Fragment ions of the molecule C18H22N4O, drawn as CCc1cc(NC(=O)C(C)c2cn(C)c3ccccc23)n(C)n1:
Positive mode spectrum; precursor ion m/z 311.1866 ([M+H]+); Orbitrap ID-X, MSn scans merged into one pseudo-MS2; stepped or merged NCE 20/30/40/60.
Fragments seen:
mass=152.082; rel=100.0; label=C7H10N3O+ | mass=124.050; rel=36.6; label=C5H6N3O+ | mass=158.096; rel=34.6; label=C11H12N+ | mass=311.186; rel=23.6; label=C18H23N4O+ | mass=143.073; rel=14.3; label=C10H9N+ | mass=126.102; rel=13.5; label=C6H12N3+ | mass=160.112; rel=10.7; label=C11H14N+ | mass=96.056; rel=7.7; label=C4H6N3+
